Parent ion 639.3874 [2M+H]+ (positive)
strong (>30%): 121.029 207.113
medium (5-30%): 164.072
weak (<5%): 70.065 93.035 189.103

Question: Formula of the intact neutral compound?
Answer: C17H25N3O3
Question: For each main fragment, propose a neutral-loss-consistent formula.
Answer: 207.113 C11H15N2O2+; 164.072 C9H10NO2+; 121.029 C7H5O2+
Question: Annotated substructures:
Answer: amide, phenol, urea, benzene ring, piperazine
Question: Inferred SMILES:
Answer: CC(C)C(C)NC(=O)N1CCN(C(=O)c2cccc(O)c2)CC1
Question: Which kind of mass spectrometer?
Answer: Bruker timsTOF Pro 2
Question: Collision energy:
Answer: 60 eV
Question: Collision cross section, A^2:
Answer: 238.2
